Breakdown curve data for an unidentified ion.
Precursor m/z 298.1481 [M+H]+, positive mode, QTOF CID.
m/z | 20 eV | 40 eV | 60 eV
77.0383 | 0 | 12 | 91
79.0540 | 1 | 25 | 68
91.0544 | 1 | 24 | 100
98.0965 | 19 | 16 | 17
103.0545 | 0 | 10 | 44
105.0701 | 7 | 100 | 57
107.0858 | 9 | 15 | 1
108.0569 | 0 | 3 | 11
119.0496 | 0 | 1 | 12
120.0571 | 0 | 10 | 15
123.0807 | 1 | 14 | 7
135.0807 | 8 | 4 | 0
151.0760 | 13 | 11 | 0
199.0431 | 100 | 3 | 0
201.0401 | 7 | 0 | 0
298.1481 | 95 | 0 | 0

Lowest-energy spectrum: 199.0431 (C9H11O3S+) on top. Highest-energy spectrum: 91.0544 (C7H7+) on top.
Major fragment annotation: 199.0431 C9H11O3S+, 123.0807 C8H11O+, 120.0571 C8H8O+, 119.0496 C8H7O+, 107.0858 C8H11+, 105.0701 C8H9+, 103.0545 C8H7+, 98.0965 C6H12N+
Anyone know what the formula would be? C15H23NO3S
What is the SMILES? COc1cc(C)c(C)cc1S(=O)(=O)N1CCC(C)CC1
Common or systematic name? 1-(2-methoxy-4,5-dimethylbenzenesulfonyl)-4-methylpiperidine
